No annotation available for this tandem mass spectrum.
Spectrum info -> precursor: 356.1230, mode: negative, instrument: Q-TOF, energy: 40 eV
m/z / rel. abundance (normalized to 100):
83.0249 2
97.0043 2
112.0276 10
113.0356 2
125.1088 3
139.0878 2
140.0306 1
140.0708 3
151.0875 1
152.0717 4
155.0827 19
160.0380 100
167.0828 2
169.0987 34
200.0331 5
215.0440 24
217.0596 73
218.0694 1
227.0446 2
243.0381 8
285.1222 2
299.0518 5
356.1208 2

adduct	[M-H]-
precursor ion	C16H17F3N3O3-
formula	C16H18F3N3O3
groups	amide; imide; urea; benzene ring; trifluoromethyl
smiles	CC(C)CC1NC(=O)N(CC(=O)Nc2ccc(C(F)(F)F)cc2)C1=O
